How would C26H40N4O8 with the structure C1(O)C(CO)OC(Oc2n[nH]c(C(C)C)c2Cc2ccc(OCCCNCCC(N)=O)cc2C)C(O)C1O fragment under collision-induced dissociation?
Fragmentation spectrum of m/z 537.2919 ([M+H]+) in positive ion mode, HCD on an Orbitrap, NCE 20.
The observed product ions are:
mz:
375.2392,237.1594,129.1016,316.2017,537.2927,178.1223
norm. int.:
100,7,5,5,3,2
annotation:
C20H31N4O3+,C13H21N2O2+,C6H13N2O+,C18H26N3O2+,C26H41N4O8+,C11H16NO+
